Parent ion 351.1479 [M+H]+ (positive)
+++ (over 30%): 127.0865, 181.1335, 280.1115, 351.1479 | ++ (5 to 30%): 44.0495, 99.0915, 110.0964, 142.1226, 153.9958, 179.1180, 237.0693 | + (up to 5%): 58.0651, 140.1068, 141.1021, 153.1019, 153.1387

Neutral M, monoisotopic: 350.1413
Formula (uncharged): C16H22N4O3S
Putative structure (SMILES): CN1CCC(N2CCC(NC(=O)c3ccc(C(N)=O)s3)CC2)C1=O
Instrument: Orbitrap ID-X
Collision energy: NCE 30%
